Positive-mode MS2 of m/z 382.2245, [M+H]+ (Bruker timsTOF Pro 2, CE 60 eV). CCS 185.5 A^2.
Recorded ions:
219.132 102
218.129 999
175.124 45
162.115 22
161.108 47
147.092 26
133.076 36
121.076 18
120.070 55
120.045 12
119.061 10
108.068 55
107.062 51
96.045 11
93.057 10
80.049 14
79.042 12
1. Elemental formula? C21H27N5O2
2. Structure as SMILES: O=C(NCC1CCN(c2ccncc2)CC1)N1CCC(Oc2cccnc2)C1
